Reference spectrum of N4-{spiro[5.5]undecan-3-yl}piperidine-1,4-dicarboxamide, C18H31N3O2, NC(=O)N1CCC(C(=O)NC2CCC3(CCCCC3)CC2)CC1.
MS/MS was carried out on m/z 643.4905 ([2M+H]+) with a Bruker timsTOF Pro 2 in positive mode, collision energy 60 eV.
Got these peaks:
MZ 84.081 INT 5.6 "C5H10N+"
MZ 95.086 INT 3.3 "C7H11+"
MZ 112.076 INT 100.0 "C6H10NO+"
MZ 155.083 INT 3.8 "C7H11N2O2+"
MZ 262.218 INT 7.0 "C17H28NO+"
MZ 305.224 INT 28.5 "C18H29N2O2+"
Collision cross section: 271.3
